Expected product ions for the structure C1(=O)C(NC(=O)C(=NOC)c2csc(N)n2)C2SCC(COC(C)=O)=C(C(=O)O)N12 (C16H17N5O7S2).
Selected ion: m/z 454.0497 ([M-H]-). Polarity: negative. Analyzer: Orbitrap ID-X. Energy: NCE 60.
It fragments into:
strong (>30%): 57.9753 [CNS-] 59.0135 [C2H3O2-] 81.9753 [C3NS-] 96.9863 [C3HN2S-] 122.9894 [C4HN3S-] 123.9971 [C4H2N3S-] 163.0079 [C6H3N4S-]
medium (5-30%): 41.9982 [CNO-] 65.0142 [C3HN2-] 91.0298 92.0251 116.0378 135.9970 [C5H2N3S-] 137.0051 [C5H3N3S-] 150.0128 [C6H4N3S-] 175.0257
